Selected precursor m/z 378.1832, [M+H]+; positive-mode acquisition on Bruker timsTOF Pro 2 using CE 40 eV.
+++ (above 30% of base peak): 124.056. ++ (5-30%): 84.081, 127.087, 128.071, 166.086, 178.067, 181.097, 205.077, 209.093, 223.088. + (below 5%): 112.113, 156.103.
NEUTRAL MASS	377.1751
FORMULA	C19H24FN3O4
GROUPS	amide, lactam, carbamate, benzene ring, piperidine, aryl fluoride
SMILES	CCOC(=O)N1CCC(NC(=O)C2CC(=O)N(c3ccccc3F)C2)CC1
